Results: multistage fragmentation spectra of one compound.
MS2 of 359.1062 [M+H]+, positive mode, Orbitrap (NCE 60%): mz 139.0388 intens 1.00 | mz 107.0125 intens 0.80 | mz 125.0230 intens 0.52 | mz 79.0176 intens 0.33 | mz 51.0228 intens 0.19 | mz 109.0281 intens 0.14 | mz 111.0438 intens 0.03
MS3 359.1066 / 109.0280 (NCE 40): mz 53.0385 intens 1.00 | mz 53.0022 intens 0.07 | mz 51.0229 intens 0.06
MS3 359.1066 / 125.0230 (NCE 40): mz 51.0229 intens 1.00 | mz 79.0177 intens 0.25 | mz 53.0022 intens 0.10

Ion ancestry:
C18H19N2O4S+, minus C12H14N2O2S gives C6H5O2+
C18H19N2O4S+, minus C12H14N2OS gives C6H5O3+
1. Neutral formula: C18H18N2O4S
2. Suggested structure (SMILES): COC(=O)c1coc(Cn2cnc3sc4c(c3c2=O)CCC(C)C4)c1
